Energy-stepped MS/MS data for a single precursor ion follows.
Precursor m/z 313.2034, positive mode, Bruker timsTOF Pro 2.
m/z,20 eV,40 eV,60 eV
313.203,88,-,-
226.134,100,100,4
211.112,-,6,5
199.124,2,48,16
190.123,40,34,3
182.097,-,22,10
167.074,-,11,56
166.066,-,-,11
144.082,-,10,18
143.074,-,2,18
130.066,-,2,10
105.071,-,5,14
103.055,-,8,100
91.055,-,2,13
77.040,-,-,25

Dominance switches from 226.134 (C14H16N3+) to 103.055 (C8H7+) across the collision energy range.
1. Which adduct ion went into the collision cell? [M+H]+
2. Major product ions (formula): 226.134 C14H16N3+; 190.123 C12H16NO+; 144.082 C10H10N+; 143.074 C10H9N+; 130.066 C9H8N+; 105.071 C8H9+; 103.055 C8H7+; 91.055 C7H7+
3. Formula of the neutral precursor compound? C18H24N4O
4. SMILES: CCc1cc(NCC(c2ccccc2)N2CCOCC2)ncn1
